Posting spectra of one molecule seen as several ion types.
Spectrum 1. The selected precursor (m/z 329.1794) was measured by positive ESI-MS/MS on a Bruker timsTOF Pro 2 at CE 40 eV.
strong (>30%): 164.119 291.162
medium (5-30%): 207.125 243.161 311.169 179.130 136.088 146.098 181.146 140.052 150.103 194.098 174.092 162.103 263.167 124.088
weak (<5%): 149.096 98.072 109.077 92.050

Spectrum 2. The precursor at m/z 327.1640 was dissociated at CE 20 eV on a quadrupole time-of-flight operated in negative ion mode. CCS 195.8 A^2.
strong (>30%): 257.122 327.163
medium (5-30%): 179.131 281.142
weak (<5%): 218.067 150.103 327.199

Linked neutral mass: 328.1721 from 329.1794 as [M+H]+, 328.1713 from 327.1640 as [M-H]-
1. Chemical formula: C15H22F2N4O2
2. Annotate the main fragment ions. from the [M+H]+ precursor, 311.169 C15H21F2N4O+, 194.098 C8H14F2NO2+, 174.092 C8H13FNO2+, 146.098 C7H13FNO+, 98.072 C4H8N3+
3. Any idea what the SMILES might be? CCc1nc(C2CCN(C(=O)C(F)(F)C3(O)CCC3)CC2)n[nH]1
